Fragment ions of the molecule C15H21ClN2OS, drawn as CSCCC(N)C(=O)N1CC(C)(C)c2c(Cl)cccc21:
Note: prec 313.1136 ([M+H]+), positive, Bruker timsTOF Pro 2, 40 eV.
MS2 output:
peaks = [(265.110, 6.9, "C14H18ClN2O+"), (237.079, 12.8, "C12H14ClN2O+"), (220.090, 3.6, "C13H15ClN+"), (220.053, 3.6, "C12H11ClNO+"), (209.085, 17.2, "C11H14ClN2+"), (192.058, 6.7, "C11H11ClN+"), (182.073, 100.0, "C10H13ClN+"), (180.058, 11.5, "C10H11ClN+"), (166.043, 2.3, "C9H9ClN+"), (154.043, 2.9), (145.089, 3.5, "C10H11N+"), (140.026, 46.5, "C7H7ClN+"), (104.053, 59.1, "C4H10NS+"), (84.045, 3.3, "C4H6NO+")]
CCS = 177.5
